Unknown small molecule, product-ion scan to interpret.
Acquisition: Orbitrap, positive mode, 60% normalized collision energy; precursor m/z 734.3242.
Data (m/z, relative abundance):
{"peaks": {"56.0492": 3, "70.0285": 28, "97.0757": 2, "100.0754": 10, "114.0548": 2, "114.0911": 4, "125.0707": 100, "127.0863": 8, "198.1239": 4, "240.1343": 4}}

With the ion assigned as [M+H]+, the free molecule has mass 734.3242 - 1.0073 = 733.3169.
Formula: C40H49Cl2N5O4, +1.0 ppm, RDBE 18 (one of 491 candidates at 5 ppm).
Fragment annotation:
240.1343 C11H18N3O3+, loss of C29H32Cl2N2O
198.1239 C9H16N3O2+, loss of C31H34Cl2N2O2
127.0863 C6H11N2O+, loss of C34H39Cl2N3O3
125.0707 C6H9N2O+, loss of C34H41Cl2N3O3
114.0911 C6H12NO+, loss of C34H38Cl2N4O3
100.0754 C5H10NO+, loss of C35H40Cl2N4O3; methylene-morpholinium
70.0285 C3H4NO+, loss of C37H46Cl2N4O3
For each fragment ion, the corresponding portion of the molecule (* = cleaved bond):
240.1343 *C(=O)N1CCN(CC(=O)N2CCOCC2)CC1
All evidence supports C40H49Cl2N5O4 with the connectivity CCOc1cc(C(C)(C)C)ccc1C1=NC(C)(c2ccc(Cl)cc2)C(C)(c2ccc(Cl)cc2)N1C(=O)N1CCN(CC(=O)N2CCOCC2)CC1.
Mirror-image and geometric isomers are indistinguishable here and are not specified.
